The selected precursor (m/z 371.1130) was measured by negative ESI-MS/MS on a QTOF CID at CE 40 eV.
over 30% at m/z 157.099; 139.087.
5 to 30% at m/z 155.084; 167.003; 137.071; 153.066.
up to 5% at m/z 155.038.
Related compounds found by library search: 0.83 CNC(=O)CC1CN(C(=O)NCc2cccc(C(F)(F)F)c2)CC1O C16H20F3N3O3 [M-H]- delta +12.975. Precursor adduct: [M+HCOO]-. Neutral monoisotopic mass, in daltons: 326.1146. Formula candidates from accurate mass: C14H19ClN4O3 (+0.7 ppm), C8H20ClN8O2P (+3.9 ppm), C12H23FN2O3S2 (+4.2 ppm), C10H12F2N10O (-4.8 ppm), C15H22N2O2S2 (+7.7 ppm); 62 CHNOPSFCl formulas within 10 ppm. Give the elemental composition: C14H19ClN4O3. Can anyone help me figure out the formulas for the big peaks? 167.003 C7H4ClN2O-, 157.099 C7H13N2O2-, 155.084 C7H11N2O2-, 139.087 C7H11N2O-, 137.071 C7H9N2O-. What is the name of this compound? rac-(3R,4S)-N-[(3-chloropyridin-2-yl)methyl]-3-hydroxy-4-[(methylcarbamoyl)methyl]pyrrolidine-1-carboxamide. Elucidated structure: CNC(=O)CC1CN(C(=O)NCc2ncccc2Cl)CC1O.
